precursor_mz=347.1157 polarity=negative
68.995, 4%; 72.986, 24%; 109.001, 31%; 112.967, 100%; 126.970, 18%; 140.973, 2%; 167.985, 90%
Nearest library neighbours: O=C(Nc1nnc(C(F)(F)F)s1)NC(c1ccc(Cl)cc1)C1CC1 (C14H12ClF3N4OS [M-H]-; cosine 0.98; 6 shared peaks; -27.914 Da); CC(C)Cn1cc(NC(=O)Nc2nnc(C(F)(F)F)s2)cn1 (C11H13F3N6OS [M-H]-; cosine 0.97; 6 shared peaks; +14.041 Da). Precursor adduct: [M-H]-. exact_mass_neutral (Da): 348.1232. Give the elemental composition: C14H19F3N4OS. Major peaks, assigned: 167.985 C3HF3N3S-, 68.995 CF3-. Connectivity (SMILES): O=C(Nc1nnc(C(F)(F)F)s1)NC1CCC2CCCCC2C1. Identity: 1-(decahydronaphthalen-2-yl)-3-[5-(trifluoromethyl)-1,3,4-thiadiazol-2-yl]urea. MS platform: Bruker timsTOF Pro 2. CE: 60 eV. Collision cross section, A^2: 183.7.
